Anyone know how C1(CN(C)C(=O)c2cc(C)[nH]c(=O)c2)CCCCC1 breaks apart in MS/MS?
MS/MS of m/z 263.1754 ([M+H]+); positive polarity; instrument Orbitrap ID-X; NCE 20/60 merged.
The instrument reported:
{55.0540 | 16 C4H7+ / 65.0383 | 3 C5H5+ / 92.0492 | 3 C6H6N+ / 94.0648 | 4 C6H8N+ / 97.1009 | 2 C7H13+ / 109.0520 | 13 C6H7NO+ / 110.0598 | 13 C6H8NO+ / 122.0598 | 7 / 149.0709 | 8 C8H9N2O+ / 167.0815 | 5 C8H11N2O2+ / 263.1753 | 100 C15H23N2O2+}
